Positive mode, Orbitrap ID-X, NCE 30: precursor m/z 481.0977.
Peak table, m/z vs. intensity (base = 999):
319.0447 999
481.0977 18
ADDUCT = [M+H]+
NEUTRAL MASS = 480.0904
CANDIDATE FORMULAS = C21H20O13 (+0.1 ppm), C16H22F5N2O5PS (-0.6 ppm), C14H24Cl2F2N6O4S (-4.3 ppm), C11H21ClF4N4O10 (+4.6 ppm), C11H21Cl2F2N10O3P (+4.9 ppm); 242 CHNOPSFCl formulas within 5 ppm
FORMULA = C21H20O13
NEUTRAL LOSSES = C6H10O5 (an anhydrohexose) to 319.0447
NP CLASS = Shikimates and Phenylpropanoids / Flavonoids
NAME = Gossypin
SMILES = o1c(-c2ccc(O)c(O)c2)c(O)c(=O)c2c(O)cc(O)c(OC3OC(CO)C(O)C(O)C3O)c12
